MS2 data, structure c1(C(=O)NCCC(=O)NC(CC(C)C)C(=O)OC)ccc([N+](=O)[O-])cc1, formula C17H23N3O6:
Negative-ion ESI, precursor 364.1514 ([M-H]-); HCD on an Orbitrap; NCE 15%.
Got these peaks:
strong (>30%): 165.0292	166.0859	332.1230
medium (5-30%): 260.1385	288.1333
